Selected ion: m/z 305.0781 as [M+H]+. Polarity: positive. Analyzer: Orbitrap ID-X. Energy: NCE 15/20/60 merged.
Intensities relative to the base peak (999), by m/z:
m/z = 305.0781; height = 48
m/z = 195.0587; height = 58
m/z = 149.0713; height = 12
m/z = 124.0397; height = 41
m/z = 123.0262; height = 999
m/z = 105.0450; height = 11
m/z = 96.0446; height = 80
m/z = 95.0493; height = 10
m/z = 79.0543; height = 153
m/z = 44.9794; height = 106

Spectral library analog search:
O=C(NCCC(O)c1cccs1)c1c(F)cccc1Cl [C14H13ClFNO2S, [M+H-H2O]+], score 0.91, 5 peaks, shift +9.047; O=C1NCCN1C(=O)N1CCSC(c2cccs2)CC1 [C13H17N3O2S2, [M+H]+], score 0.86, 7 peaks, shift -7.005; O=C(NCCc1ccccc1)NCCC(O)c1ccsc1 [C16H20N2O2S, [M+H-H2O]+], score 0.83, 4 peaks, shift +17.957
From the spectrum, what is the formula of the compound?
C15H16N2OS2
Formula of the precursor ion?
C15H17N2OS2+
What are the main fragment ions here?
123.0262 C7H7S+, 96.0446 C5H6NO+, 44.9794 CHS+
Groups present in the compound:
amide, thioether, pyridine, thiophene
2D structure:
C1CN(C(=O)c2ccccn2)CCSC1c1cccs1
